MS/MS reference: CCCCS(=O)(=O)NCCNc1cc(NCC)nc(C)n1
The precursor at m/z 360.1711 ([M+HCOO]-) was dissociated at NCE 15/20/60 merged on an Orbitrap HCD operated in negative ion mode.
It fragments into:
314.166 <1.000>, 136.043 <0.269>
151.098 <0.226>, 194.140 <0.200>
79.981 <0.196>, 63.962 <0.067>
44.998 <0.052>, 123.067 <0.020>
